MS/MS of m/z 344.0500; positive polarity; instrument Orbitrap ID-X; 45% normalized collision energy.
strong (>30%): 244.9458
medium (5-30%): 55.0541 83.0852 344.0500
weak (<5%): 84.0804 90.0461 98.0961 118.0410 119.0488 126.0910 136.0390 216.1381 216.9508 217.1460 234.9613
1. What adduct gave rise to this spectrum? [M+H]+
2. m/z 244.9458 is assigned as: C8H6IO+
3. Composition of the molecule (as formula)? C14H18INO
4. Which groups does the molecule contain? amide; benzene ring; piperidine
5. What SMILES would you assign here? Cc1ccc(C(=O)N2CCC(C)CC2)cc1I
